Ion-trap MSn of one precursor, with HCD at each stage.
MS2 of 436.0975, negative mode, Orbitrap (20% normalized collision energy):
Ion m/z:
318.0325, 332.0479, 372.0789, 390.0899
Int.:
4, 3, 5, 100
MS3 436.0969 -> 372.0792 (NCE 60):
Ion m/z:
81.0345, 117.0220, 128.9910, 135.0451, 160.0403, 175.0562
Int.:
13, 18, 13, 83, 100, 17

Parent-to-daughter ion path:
C21H20ClFNO6- -(CH4O3)-> C20H16ClFNO3-
Fragmented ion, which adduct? [M+HCOO]-
What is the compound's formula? C20H19ClFNO4
Structure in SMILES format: CC(=O)c1ccc2c(c1)C(NC(=O)c1ccc(F)c(Cl)c1)C(O)C(C)(C)O2
Substance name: Tonabersat
